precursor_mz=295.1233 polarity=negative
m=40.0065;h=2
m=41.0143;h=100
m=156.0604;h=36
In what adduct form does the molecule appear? [M-H]-. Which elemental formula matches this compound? C13H20N4O2S. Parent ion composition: C13H19N4O2S-. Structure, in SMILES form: C1(NC(=O)Nc2nc(C(C)(C)C)ns2)C=CC(CO)C1. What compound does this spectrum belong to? 3-(3-tert-butyl-1,2,4-thiadiazol-5-yl)-1-[(1S,4R)-4-(hydroxymethyl)cyclopent-2-en-1-yl]urea. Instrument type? Orbitrap ID-X. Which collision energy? 60% (normalized).
